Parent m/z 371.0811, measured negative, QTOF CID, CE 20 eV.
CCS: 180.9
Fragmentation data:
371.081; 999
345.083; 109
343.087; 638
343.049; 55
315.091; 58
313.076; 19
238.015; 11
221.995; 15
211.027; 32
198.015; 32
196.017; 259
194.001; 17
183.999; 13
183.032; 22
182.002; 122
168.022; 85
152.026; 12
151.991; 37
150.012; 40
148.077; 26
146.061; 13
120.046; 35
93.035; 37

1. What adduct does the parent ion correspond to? [M-H]-
2. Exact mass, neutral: 372.0877
3. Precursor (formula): C19H16ClN2O4-
4. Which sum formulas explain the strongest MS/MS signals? 343.087 C18H16ClN2O3-; 315.091 C17H16ClN2O2-; 196.017 C9H7ClNO2-; 182.002 C8H5ClNO2-; 168.022 C8H7ClNO-
5. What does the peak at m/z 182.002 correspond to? C8H5ClNO2-
6. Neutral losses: CO (carbon monoxide) to 343.087
7. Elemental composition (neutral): C19H17ClN2O4
8. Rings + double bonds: 12
9. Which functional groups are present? amide, lactam, benzene ring, aryl chloride
10. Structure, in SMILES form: O=C(CN1C(=O)COc2ccc(Cl)cc21)NC1CCOc2ccccc21
